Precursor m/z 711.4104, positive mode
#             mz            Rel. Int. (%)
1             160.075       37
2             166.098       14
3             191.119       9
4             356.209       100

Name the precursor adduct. [2M+H]+. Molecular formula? C19H25N5O2. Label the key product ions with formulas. 356.209 C19H26N5O2+, 166.098 C8H12N3O+, 160.075 C10H10NO+. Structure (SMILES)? c1(C)n[nH]c(C2CCOC2CN(C)C(=O)c2ccc(C3CC3)nc2C)n1. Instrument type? Bruker timsTOF Pro 2. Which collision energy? stepped 20/40/60 eV. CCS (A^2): 280.0.
